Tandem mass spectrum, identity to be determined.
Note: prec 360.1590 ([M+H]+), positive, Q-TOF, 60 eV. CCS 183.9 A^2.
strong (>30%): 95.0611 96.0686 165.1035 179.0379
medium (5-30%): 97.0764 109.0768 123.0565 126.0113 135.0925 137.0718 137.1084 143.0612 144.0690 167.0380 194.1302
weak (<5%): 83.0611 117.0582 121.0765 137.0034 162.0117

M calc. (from [M+H]+): 360.1590 - 1.0073 = 359.1517 Da
Formula: C18H22ClN5O, +1.2 ppm, RDBE 10 (one of 67 candidates at 10 ppm).
Assigned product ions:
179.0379 C9H8ClN2+, loss of C9H15N3O
167.0380 C8H8ClN2+, loss of C10H15N3O
144.0690 C9H8N2+, loss of C9H15ClN3O
137.0718 C7H9N2O+, loss of C11H14ClN3
109.0768 C6H9N2+, loss of C12H14ClN3O
96.0686 C5H8N2+, loss of C13H15ClN3O
95.0611 C5H7N2+, loss of C13H16ClN3O
The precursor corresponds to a C18H22ClN5O species with structure Cn1ccnc1C1OCCCC1NCc1nc2ccc(Cl)cc2n1C.
